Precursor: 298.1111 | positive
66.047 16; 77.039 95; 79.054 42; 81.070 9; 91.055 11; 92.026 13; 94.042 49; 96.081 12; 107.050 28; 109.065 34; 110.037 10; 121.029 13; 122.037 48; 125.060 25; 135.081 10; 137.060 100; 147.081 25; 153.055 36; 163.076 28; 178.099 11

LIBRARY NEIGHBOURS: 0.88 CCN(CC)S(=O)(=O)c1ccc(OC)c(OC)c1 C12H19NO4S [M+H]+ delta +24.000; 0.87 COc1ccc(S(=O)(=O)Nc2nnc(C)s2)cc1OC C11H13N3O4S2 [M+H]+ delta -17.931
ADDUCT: [M+H]+
NEUTRAL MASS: 297.1035
FORMULA: C14H19NO4S
SMILES: c1cc(OC)c(OC)cc1S(=O)(=O)N(CC=C)CC=C
NAME: 3,4-dimethoxy-N,N-bis(prop-2-en-1-yl)benzene-1-sulfonamide
INSTRUMENT: Bruker timsTOF Pro 2
COLLISION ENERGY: 40 eV
CCS: 162.3
